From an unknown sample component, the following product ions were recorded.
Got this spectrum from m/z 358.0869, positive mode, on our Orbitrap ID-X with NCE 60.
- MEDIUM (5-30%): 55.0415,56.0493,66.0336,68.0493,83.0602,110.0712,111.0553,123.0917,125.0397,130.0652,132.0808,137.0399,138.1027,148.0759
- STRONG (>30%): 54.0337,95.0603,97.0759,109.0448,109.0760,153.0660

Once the [M+H]+ adduct is accounted for, M = 358.0869 - 1.0073 = 357.0796 Da.
Considering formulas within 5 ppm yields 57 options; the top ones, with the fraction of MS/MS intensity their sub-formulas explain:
C12H10F3N7O3 -0.3 ppm, 100%
C14H16FN3O5S +0.4 ppm, 100%
C17H13ClFN5O +1.0 ppm, 100%
C16H13FN5O2P +1.5 ppm, 100%
C13H14F2N5O3P -1.7 ppm, 100%
While C14H16FN3O5S and C12H10F3N7O3 explain an equal share of the peaks, the assignment goes to C14H16FN3O5S (+0.4 ppm, RDBE 8).
Fragment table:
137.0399 C8H6FO+, loss of C6H11N3O4S
125.0397 C7H6FO+, loss of C7H11N3O4S
109.0448 C7H6F+, loss of C7H11N3O5S; fluorobenzyl
97.0759 C5H9N2+, loss of C9H8FNO5S
95.0603 C5H7N2+, loss of C9H10FNO5S
83.0602 C4H7N2+, loss of C10H10FNO5S
66.0336 C4H4N+, loss of C10H13FN2O5S
Substructure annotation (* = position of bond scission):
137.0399 *CC(*)Oc1ccc(F)cc1
125.0397 *C(*)Oc1ccc(F)cc1
97.0759 *c1c(C)cnn1C
95.0603 *c1c(C)cnn1C
The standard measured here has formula C14H16FN3O5S and structure Cc1cnn(C)c1S(=O)(=O)NCC(Oc1ccc(F)cc1)C(=O)O.
Configuration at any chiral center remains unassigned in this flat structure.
